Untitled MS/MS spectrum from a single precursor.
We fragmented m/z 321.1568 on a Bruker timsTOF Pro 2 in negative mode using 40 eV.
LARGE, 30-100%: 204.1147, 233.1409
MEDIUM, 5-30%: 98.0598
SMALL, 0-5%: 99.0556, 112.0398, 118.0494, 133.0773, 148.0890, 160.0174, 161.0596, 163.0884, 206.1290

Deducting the [M+HCOO]- adduct from the precursor gives 321.1568 - 44.9982 = 276.1586 Da.
We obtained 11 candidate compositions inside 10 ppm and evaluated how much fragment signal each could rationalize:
C14H20N4O2 -0.1 ppm, 99%
C9H21ClN8 +3.0 ppm, 97%
C12H25N2O3P -6.1 ppm, 97%
C13H25ClN2O2 -6.7 ppm, 97%
C10H16N10 +9.6 ppm, 99%
Both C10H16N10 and C14H20N4O2 rationalize the MS/MS pattern to the same extent, and the correct formula is C14H20N4O2 (-0.1 ppm, RDBE 7).
Explained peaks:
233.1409 C12H17N4O-, loss of C3H4O3
204.1147 C11H14N3O-, loss of C4H7NO3
148.0890 C8H10N3-, loss of C7H11NO4
99.0556 C4H7N2O-, loss of C11H14N2O3
98.0598 C5H8NO-, loss of C10H13N3O3
Interpreted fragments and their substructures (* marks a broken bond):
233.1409 *N1CC(C(=O)NC2CCCc3nn(C)cc32)C1
148.0890 *NC1CCCc2nn(C)cc21
99.0556 *NC(=O)C1CN(*)C1
98.0598 *C1CN(C(C)=O)C1
Confirmed: CC(=O)N1CC(C(=O)NC2CCCc3nn(C)cc32)C1 (C14H20N4O2).
